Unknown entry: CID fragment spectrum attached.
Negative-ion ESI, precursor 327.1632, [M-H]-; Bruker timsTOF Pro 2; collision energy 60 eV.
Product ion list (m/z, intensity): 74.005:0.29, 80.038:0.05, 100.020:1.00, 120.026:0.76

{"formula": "C18H21FN4O", "smiles": "CC(NCC1CCCOC1c1ccn[nH]1)c1ccc(C#N)c(F)c1"}
